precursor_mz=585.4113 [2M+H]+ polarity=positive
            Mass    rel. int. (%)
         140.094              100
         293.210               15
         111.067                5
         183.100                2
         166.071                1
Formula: C14H24N6O
Identify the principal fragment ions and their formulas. 293.210 C14H25N6O+, 140.094 C5H10N5+, 111.067 C4H7N4+
Resolved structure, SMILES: C(NC(=O)NC1C(C)CCCC1C)c1nnnn1C1CC1
Instrument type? Bruker timsTOF Pro 2
Which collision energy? 40 eV
Collision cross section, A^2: 240.6
